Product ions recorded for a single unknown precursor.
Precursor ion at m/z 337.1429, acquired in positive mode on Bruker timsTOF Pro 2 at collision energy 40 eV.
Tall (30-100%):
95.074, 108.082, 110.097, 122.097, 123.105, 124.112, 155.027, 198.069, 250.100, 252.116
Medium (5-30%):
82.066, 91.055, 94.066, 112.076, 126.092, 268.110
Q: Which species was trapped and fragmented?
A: [M+H]+
Q: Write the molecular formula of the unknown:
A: C16H21ClN4O2
Q: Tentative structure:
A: OC1(Cn2ccnn2)CCCN(CCOc2ccccc2Cl)C1
